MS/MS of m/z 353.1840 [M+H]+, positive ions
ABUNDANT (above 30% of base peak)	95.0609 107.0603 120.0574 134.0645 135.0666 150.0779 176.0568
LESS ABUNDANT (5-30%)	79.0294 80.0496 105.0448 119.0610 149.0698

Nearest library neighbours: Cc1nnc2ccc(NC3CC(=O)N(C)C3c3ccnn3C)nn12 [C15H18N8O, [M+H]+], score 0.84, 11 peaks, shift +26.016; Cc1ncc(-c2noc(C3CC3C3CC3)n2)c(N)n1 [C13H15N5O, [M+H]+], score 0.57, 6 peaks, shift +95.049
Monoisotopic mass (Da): 352.1760
What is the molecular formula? C17H20N8O
Parent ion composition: C17H21N8O+
Functional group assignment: lactam, pyrazole
Any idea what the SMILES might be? Cc1nnc2ccc(NC3CC(=O)N(C4CC4)C3c3ccnn3C)nn12
Instrument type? Bruker timsTOF Pro 2
Energy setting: 60 eV
Collision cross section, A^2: 183.4
